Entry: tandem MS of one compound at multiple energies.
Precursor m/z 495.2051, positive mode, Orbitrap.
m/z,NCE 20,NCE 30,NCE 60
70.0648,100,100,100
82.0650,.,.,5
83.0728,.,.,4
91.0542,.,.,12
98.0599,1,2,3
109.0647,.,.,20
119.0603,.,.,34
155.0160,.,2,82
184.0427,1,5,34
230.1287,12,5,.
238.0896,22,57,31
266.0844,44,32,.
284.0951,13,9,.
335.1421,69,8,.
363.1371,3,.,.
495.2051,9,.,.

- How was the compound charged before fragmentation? [M+H]+
- Main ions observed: 335.1421 C17H23N2O3S+; 266.0844 C13H16NO3S+; 238.0896 C12H16NO2S+; 230.1287 C13H16N3O+; 184.0427 C8H10NO2S+; 155.0160 C7H7O2S+; 119.0603 C7H7N2+; 109.0647 C7H9O+
- Predicted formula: C26H30N4O4S
- Top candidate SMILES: C1CCN(S(=O)(=O)c2ccc(C)cc2)CC1C(=O)N1CCCC1c1nc(-c2ccccc2C)no1
- Compound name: 1-(4-METHYLBENZENESULFONYL)-3-{2-[3-(2-METHYLPHENYL)-1,2,4-OXADIAZOL-5-YL]PYRROLIDINE-1-CARBONYL}PIPERIDINE
